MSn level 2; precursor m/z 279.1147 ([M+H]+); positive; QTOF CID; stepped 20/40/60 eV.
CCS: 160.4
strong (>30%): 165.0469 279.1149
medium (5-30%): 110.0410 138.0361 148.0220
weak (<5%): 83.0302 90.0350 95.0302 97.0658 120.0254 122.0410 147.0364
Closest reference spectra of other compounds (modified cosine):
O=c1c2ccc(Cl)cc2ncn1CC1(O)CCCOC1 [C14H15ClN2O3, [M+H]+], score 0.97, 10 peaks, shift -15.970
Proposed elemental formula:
C14H15FN2O3
Precursor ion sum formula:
C14H16FN2O3+
Structure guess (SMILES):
C1COCC(O)(Cn2cnc3cc(F)ccc3c2=O)C1
